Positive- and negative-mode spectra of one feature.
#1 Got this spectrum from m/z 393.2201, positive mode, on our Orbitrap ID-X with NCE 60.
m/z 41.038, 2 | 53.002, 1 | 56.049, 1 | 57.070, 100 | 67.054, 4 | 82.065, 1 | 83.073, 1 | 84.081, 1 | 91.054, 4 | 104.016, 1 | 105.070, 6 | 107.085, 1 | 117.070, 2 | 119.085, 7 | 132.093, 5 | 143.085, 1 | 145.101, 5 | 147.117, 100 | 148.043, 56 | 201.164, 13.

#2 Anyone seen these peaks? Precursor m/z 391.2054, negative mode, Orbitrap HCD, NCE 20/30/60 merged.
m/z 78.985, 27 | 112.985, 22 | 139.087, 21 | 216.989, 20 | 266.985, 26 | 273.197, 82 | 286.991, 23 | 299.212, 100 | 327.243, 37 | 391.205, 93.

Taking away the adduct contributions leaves 392.2128 from 393.2201 as [M+H]+, 392.2127 from 391.2054 as [M-H]-.
Proposed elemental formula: C21H32N2O3S
Peak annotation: from the [M+H]+ precursor, 201.164 C15H21+, 148.043 C5H10NO2S+, 147.117 C11H15+, 119.085 C9H11+, 57.070 C4H9+
SMILES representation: CC(C)(C)c1ccc(C2(NC(=O)CN3CCS(=O)(=O)CC3)CCCC2)cc1
